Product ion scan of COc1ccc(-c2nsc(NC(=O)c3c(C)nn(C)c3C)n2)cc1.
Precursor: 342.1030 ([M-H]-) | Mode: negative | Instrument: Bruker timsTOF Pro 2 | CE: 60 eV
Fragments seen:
109.077 -> I=21 C6H9N2-
119.049 -> I=7
134.073 -> I=7 C7H8N3-
144.044 -> I=6
159.068 -> I=4
162.055 -> I=4
177.079 -> I=100
Ion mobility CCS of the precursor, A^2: 189.8
